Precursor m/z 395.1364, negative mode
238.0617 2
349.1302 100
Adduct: [M+HCOO]-
Formula: C19H18N4O3
Fragments: 349.1302 C19H17N4O3-
Groups: amide; benzene ring; pyridine
Smiles: Cc1noc(C)c1CC(=O)Nc1cccc(C(=O)Nc2ccccn2)c1
Name: 3-[2-(3,5-dimethyl-1,2-oxazol-4-yl)acetamido]-N-(pyridin-2-yl)benzamide
Instrument: Orbitrap ID-X
Collision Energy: NCE 20
